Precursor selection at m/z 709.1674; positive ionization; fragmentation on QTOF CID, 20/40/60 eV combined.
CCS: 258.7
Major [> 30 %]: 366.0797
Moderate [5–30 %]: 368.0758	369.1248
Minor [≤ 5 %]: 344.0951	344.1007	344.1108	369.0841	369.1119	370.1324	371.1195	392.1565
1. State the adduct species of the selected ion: [2M+Na]+
2. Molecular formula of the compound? C16H14FN5OS
